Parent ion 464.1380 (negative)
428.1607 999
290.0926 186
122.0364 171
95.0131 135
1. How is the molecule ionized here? [M+Cl]-
2. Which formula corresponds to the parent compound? C25H23N3O4
3. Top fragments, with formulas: 428.1607 C25H22N3O4-; 290.0926 C17H12N3O2-
4. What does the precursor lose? ClH (hydrogen chloride) to 428.1607
5. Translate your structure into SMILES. COc1cc(OC)cc(C(=O)Nc2ccc(-n3c(C)nc4ccccc4c3=O)cc2C)c1
6. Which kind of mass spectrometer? Orbitrap ID-X
7. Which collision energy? NCE 15/20/60 merged
